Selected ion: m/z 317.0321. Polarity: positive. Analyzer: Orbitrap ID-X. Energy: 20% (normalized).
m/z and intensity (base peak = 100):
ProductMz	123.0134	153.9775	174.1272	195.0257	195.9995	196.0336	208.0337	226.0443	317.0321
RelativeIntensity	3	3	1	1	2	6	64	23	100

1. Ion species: [M+H]+
2. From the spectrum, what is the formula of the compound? C14H9FN4S2
3. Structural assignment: Fc1ccc(-c2nnc3n2N=C(c2cccs2)CS3)cc1
